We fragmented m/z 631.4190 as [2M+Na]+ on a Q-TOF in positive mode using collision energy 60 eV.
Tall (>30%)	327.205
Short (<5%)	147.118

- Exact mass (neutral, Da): 304.2151
- Formula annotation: C18H28N2O2
- Assign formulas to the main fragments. 327.205 C18H28N2NaO2+, 147.118 C11H15+
- RDB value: 6
- Proposed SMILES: c1c(C)cccc1C(C)(C)CNC(=O)NC1CCC(O)CC1
